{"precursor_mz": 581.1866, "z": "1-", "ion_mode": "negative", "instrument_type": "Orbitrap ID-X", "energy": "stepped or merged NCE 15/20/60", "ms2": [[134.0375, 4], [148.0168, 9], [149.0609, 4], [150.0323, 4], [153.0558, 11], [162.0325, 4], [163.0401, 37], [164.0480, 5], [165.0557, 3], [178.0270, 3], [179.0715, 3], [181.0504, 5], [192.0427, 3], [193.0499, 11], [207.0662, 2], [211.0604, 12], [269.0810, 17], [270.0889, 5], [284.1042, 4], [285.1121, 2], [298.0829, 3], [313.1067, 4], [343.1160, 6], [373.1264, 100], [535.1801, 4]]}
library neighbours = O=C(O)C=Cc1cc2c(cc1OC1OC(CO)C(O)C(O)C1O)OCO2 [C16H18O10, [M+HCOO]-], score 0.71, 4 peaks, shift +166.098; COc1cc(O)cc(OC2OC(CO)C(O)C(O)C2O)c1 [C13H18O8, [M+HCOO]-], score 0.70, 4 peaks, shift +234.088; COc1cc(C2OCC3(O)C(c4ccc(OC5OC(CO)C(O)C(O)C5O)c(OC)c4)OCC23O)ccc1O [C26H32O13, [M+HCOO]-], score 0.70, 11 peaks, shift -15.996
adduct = [M+HCOO]-
candidate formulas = C26H31F2N2O6P (-0.7 ppm), C24H34ClN6O2PS (-1.1 ppm), C26H32O12 (-1.8 ppm), C23H27ClF2N8O3 (+4.0 ppm), C19H32ClF3N4O8 (+4.3 ppm); 250 CHNOPSFCl formulas within 5 ppm
formula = C26H32O12
fragments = 211.0604 C10H11O5-, 193.0499 C10H9O4-, 163.0401 C9H7O3-, 153.0558 C8H9O3-, 148.0168 C8H4O3-
class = Lignan glycosides
np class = Shikimates and Phenylpropanoids; Lignans
smiles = COc1cc(C2OCC3C(c4ccc(OC5OC(CO)C(O)C(O)C5O)c(OC)c4)OCC23O)ccc1O
name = 8-Hydroxypinoresinol 4'-glucoside
